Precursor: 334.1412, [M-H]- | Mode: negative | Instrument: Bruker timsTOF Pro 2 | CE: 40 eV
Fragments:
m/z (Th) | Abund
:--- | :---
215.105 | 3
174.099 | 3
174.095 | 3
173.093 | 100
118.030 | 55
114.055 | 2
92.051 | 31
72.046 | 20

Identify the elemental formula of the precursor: C16H20N3O5-
Suggest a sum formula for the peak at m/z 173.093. C7H13N2O3-
Which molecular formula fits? C16H21N3O5
How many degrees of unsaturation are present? 8
Substructure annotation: carboxylic acid; amide; pyridine; morpholine
Candidate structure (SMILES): CC(=O)N(CC(=O)O)CC1CN(C(=O)Cc2cccnc2)CCO1
What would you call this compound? 2-[N-({4-[2-(pyridin-3-yl)acetyl]morpholin-2-yl}methyl)acetamido]acetic acid
